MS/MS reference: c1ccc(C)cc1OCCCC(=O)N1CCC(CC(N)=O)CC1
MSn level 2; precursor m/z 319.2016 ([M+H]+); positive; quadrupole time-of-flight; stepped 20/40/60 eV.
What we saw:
peak,Mass,Int.,ion
1,211.1450,1000,C11H19N2O2+
2,126.0923,125,C7H12NO+
3,319.2023,117,C18H27N2O3+
4,143.1186,65,C7H15N2O+
5,82.0667,51,C5H8N+
6,81.0713,27,C6H9+
7,109.0658,25,C7H9O+
8,84.0821,22,C5H10N+
